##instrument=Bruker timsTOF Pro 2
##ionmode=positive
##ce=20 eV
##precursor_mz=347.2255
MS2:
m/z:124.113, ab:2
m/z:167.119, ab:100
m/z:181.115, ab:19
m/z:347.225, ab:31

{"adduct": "[M+H]+", "formula": "C19H27FN4O", "groups": "tertiary amine; aniline nitrogen; urea; benzene ring; piperidine; piperazine; aryl fluoride", "smiles": "O=C(NC1CCN(C2CC2)CC1)N1CCN(c2ccccc2F)CC1"}
